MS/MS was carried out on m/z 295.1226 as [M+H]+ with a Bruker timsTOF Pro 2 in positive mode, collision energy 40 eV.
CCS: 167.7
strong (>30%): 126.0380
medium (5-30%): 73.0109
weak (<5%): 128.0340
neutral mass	294.1150
formula	C13H18N4O2S
precursor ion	C13H19N4O2S+
groups	urea; thiazole
smiles	CCc1onc(C)c1NC(=O)NC(C)c1ncc(C)s1
